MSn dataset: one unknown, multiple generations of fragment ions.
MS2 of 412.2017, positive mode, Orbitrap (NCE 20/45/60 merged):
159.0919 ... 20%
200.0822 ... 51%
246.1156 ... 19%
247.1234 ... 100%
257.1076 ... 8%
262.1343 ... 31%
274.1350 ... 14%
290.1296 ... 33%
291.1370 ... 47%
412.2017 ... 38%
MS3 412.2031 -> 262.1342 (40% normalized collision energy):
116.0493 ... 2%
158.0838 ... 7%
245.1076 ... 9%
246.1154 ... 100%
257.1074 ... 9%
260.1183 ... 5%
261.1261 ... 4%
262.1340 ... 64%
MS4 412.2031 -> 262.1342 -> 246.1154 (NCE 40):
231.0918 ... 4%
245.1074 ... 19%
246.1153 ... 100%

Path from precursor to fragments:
C26H26N3O2+ -(C9H10O2)-> C17H16N3+ -(H2N)-> C17H14N2+
1. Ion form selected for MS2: [M+H]+
2. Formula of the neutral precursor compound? C26H25N3O2
3. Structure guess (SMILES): CCc1ccc(OCc2ccccc2C(=O)Nc2ccc3nc(C)cc(N)c3c2)cc1
